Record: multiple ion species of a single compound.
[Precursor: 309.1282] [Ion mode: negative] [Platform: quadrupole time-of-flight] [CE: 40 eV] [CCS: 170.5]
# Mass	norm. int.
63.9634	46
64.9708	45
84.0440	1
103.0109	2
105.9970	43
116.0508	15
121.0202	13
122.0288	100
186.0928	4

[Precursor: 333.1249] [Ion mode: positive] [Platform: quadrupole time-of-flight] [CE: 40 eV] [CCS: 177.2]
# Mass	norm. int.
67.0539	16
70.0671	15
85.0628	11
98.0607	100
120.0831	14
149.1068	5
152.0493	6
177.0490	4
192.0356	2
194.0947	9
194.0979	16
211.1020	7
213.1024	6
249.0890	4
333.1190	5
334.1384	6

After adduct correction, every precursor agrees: 310.1355 from 309.1282 as [M-H]-, 310.1357 from 333.1249 as [M+Na]+.
1. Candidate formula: C15H22N2O3S
2. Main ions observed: from the [M-H]- precursor, 122.0288 C3H8NO2S-; 116.0508 C8H6N-; 105.9970 C2H4NO2S-; 64.9708 HO2S-; 63.9634 O2S-
3. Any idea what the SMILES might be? O=S(=O)(Cc1ccccc1CNC(=O)C1CC1)NC(C)C
